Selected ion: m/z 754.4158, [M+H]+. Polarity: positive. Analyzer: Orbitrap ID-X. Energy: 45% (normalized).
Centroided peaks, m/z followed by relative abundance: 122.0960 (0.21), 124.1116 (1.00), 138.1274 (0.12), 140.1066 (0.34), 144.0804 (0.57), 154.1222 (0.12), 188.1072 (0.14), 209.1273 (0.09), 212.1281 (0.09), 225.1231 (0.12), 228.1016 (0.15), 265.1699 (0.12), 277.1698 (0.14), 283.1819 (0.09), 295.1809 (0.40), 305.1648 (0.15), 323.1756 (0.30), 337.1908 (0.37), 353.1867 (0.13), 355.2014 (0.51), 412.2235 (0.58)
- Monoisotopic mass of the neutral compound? 753.4101
- What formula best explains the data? C43H55N5O7
- Precursor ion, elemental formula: C43H56N5O7+
- Assign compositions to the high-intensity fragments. 355.2014 C21H27N2O3+; 295.1809 C19H23N2O+; 124.1116 C8H14N+
- Which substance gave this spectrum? Desacetylvinblastine amide
- Translate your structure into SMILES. CCC1(O)CC2CN(CCc3c([nH]c4ccccc34)C(C(=O)OC)(c3cc4c(cc3OC)N(C)C3C(O)(C(N)=O)C(O)C5(CC)C=CCN6CCC43C65)C2)C1
- Reported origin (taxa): Catharanthus roseus
